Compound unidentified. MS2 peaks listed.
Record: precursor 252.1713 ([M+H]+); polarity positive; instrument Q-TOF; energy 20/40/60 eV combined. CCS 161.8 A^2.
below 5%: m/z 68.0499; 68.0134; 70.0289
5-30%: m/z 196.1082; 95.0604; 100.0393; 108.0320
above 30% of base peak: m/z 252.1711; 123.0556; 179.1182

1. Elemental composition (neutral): C13H21N3O2
2. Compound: 1-[5-ethyl-1-(2-methylpropyl)-1H-pyrazole-4-carbonyl]azetidin-3-ol
3. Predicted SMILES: CCc1c(C(=O)N2CC(O)C2)cnn1CC(C)C
